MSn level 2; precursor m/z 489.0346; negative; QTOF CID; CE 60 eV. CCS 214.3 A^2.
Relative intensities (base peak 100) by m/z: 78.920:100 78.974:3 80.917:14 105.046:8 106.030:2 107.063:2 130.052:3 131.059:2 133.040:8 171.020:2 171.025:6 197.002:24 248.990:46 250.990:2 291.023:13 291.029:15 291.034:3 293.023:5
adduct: [M-H]-
neutral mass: 490.0423
diagnostic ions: 78.920 = bromide
formula: C19H19BrN6O3S
groups: sulfonamide; urea; benzene ring; aryl bromide
smiles: NS(=O)(=O)c1ccc(NC(=O)N2CCn3c(Cc4cccc(Br)c4)nnc3C2)cc1
